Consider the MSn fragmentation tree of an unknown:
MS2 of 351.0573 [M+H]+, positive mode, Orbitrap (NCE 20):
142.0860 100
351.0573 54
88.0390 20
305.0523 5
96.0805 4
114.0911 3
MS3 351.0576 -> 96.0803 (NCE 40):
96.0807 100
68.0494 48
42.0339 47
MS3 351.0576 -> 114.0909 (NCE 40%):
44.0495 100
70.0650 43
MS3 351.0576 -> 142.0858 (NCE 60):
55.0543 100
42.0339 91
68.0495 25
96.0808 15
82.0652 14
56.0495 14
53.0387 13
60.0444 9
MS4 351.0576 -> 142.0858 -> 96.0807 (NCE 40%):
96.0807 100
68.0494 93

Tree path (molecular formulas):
C13H17ClFN2O4S+ -(C7H7ClFNO4S)-> C6H10N+
C13H17ClFN2O4S+ -(C7H5ClFNO3S)-> C6H12NO+
C13H17ClFN2O4S+ -(C6H5ClFNO2S)-> C7H12NO2+ -(CH2O2)-> C6H10N+
Elemental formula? C13H16ClFN2O4S. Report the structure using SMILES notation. O=C(O)CN1CCC(NS(=O)(=O)c2cc(F)cc(Cl)c2)CC1.
